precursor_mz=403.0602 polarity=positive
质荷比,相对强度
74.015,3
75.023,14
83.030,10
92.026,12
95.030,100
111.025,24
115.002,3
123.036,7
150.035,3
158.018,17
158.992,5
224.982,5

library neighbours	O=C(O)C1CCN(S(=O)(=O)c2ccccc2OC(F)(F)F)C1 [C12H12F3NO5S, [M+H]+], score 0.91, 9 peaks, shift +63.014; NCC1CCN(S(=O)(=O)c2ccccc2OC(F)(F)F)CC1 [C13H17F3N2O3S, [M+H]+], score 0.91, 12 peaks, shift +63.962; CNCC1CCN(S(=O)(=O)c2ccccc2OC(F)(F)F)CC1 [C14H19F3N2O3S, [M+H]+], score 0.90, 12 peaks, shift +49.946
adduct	[M+H]+
candidate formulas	C13H17F3N2O5S2 (-0.4 ppm), C19H13ClF2N4S (+2.9 ppm), C9H21Cl2FN4O6S (-3.4 ppm); 258 CHNOPSFCl formulas within 10 ppm
formula	C13H17F3N2O5S2
precursor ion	C13H18F3N2O5S2+
fragments	92.026 C6H4O+; 75.023 C6H3+; 74.015 C6H2+
groups	sulfonamide; benzene ring; piperidine; trifluoromethyl
smiles	CS(=O)(=O)NC1CCCN(S(=O)(=O)c2ccccc2OC(F)(F)F)C1
instrument	Bruker timsTOF Pro 2
collision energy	60 eV
ccs	170.7
